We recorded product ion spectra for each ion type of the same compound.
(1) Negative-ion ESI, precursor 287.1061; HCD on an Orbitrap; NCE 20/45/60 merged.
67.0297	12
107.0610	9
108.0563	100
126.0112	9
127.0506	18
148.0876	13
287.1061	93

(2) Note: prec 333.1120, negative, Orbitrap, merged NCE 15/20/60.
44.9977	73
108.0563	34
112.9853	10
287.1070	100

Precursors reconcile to 288.1134 from 287.1061 as [M-H]-, 288.1138 from 333.1120 as [M+HCOO]-.
Formula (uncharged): C15H17ClN4. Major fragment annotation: from the [M-H]- precursor, 148.0876 C8H10N3-, 126.0112 C6H5ClN-, 108.0563 C5H6N3-, 107.0610 C6H7N2-. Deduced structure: Cc1nccc(NC2CCN(c3ccc(Cl)cc3)C2)n1.
